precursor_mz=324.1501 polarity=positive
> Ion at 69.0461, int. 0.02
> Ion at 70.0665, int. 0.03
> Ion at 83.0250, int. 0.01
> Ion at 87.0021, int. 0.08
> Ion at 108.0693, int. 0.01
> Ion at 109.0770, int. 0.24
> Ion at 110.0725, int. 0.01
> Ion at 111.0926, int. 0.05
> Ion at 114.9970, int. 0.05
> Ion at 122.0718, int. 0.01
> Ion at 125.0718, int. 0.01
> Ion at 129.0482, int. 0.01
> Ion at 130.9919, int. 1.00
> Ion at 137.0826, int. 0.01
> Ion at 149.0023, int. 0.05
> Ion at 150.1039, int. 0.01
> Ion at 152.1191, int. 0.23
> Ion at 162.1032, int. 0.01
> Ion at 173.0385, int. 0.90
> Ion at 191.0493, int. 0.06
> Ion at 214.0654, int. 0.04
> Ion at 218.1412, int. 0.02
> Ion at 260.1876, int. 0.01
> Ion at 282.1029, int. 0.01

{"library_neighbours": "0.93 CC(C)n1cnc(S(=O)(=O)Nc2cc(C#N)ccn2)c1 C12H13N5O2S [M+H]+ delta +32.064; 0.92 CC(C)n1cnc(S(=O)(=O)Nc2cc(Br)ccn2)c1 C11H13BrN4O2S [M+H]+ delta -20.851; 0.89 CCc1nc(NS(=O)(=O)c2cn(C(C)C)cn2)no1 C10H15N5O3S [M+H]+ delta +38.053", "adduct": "[M+H]+", "candidate_formulas": "C11H19F6N3O (-1.3 ppm), C12H15F2N9 (+3.0 ppm), C14H21N5O2S (+3.8 ppm), C11H19F2N5O4 (+7.2 ppm); 36 CHNOPSFCl formulas within 10 ppm", "formula": "C14H21N5O2S", "fragments": "152.1191 C8H14N3+; 130.9919 C3H3N2O2S+; 114.9970 C3H3N2OS+; 109.0770 C6H9N2+; 87.0021 C2H3N2S+", "smiles": "CCCCc1ccnc(NS(=O)(=O)c2cn(C(C)C)cn2)n1", "instrument": "Bruker timsTOF Pro 2", "collision_energy": "40 eV", "ccs": "178.3"}
